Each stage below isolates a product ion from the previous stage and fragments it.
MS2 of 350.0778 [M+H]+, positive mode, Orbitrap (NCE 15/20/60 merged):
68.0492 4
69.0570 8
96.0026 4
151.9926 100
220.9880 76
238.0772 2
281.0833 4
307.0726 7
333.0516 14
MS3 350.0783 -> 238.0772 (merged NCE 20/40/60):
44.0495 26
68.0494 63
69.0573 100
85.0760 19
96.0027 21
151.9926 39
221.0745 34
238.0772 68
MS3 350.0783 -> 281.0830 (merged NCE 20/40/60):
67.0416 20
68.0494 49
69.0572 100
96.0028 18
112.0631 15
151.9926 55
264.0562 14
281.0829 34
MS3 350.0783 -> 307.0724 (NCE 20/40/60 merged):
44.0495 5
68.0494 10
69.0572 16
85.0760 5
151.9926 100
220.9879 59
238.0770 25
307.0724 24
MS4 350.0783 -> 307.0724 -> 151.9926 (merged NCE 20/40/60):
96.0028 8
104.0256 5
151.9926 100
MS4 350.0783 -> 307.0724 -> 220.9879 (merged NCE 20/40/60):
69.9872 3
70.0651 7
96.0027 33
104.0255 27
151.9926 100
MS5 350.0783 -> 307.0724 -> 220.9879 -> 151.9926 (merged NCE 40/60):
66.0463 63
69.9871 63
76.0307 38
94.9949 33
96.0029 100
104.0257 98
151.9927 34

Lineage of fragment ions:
C13H15F3N3O3S+ -(C2HF3NO)-> C11H14N2O2S+
C13H15F3N3O3S+ -(CF3)-> C12H15N3O3S+
C13H15F3N3O3S+ -(CHNO)-> C12H14F3N2O2S+ -(C5H10F3N2)-> C7H4O2S+
C13H15F3N3O3S+ -(CHNO)-> C12H14F3N2O2S+ -(C4H10N2)-> C8H4F3O2S+ -(CF3)-> C7H4O2S+
{"formula": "C13H14F3N3O3S", "smiles": "NC(=O)NC1CCN(C(=O)c2ccccc2[S+]([O-])C(F)(F)F)C1"}
